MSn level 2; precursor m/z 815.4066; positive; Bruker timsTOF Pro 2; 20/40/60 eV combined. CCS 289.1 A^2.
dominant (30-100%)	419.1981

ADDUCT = [2M+Na]+
NEUTRAL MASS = 396.2083
FORMULA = C20H32N2O4S
